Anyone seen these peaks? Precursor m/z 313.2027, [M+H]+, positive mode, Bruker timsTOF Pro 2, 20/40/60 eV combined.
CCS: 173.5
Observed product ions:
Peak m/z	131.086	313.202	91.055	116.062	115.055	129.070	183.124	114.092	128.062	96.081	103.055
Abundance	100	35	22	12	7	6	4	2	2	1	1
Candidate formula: C18H24N4O
Can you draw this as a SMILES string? OC1(Cn2ccnn2)CCCN(Cc2ccc3c(c2)CCC3)C1
